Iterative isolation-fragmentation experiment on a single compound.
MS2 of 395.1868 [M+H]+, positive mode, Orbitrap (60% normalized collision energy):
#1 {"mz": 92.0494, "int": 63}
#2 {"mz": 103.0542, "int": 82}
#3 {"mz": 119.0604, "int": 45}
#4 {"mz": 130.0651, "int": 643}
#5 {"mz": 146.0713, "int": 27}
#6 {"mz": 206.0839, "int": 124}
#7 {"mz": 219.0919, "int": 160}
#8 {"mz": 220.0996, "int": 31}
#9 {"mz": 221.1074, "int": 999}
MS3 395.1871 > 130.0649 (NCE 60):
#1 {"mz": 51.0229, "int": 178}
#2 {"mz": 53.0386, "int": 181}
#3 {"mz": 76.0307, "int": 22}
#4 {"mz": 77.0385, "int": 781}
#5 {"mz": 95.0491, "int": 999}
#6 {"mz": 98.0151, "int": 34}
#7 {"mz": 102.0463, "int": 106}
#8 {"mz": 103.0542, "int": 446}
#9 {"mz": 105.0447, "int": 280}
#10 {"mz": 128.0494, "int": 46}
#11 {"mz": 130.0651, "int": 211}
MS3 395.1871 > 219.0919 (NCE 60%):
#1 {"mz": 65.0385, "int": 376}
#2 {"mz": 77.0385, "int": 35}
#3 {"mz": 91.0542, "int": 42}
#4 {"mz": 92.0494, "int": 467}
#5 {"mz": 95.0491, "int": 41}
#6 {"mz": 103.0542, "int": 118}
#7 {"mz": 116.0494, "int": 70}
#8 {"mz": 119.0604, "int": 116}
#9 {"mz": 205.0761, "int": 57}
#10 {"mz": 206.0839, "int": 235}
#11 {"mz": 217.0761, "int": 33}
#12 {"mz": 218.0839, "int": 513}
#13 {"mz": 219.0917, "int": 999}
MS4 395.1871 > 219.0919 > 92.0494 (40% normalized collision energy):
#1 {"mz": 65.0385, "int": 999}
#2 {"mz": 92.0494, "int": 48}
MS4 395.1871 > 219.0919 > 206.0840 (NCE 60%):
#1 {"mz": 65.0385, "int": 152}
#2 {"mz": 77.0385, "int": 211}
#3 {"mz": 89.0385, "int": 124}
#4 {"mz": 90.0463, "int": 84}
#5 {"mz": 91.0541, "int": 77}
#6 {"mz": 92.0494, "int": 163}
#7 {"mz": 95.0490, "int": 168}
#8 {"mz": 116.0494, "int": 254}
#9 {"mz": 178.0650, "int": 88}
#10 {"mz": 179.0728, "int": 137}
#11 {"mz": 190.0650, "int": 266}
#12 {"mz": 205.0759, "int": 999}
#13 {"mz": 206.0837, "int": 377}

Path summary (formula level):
C25H23N4O+ -(C16H15N3O)-> C9H8N+
C25H23N4O+ -(C10H12N2O)-> C15H11N2+ -(CH)-> C14H10N2+
Elemental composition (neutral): C25H22N4O
Annotation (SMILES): O=C(Cn1ccc2ccccc21)NC(Cc1ccccc1)c1nc2ccccc2[nH]1
